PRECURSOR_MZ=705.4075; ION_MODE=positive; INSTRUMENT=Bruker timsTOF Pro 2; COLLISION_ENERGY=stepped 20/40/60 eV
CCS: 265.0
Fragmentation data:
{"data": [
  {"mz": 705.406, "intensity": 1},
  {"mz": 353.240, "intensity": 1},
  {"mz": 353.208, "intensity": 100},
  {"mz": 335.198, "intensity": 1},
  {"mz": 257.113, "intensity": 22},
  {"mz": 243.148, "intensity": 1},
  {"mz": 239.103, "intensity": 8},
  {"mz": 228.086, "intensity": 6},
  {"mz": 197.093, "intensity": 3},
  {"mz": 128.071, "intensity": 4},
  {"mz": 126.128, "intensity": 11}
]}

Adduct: [2M+H]+
Formula: C18H28N2O5
Precursor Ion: C36H57N4O10+
Fragments: 353.208 C18H29N2O5+; 257.113 C11H17N2O5+; 239.103 C11H15N2O4+; 228.086 C10H14NO5+; 126.128 C8H16N+
Smiles: O=C(O)CC1CN(C(=O)C2CC(=O)N(C3CCCCCC3)C2)CCO1
